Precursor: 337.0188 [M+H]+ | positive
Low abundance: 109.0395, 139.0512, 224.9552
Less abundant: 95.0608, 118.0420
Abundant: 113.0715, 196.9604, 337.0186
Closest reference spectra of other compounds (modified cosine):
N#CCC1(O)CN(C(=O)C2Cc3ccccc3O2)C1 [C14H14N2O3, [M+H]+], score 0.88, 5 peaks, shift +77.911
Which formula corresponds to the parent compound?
C14H13BrN2O3
Predicted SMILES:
N#CCC1(O)CN(C(=O)C2Cc3cc(Br)ccc3O2)C1
MS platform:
Bruker timsTOF Pro 2
Energy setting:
20 eV
Collision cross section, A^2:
170.8
